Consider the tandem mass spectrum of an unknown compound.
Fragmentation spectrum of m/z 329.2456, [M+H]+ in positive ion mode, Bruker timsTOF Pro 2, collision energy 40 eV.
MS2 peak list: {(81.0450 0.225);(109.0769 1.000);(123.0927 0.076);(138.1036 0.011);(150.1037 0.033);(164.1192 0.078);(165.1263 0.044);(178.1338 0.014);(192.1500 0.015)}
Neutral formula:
C18H28N6
Give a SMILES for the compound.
CCn1cc(CN2CCCN(c3ccnc(C(C)C)n3)CC2)cn1
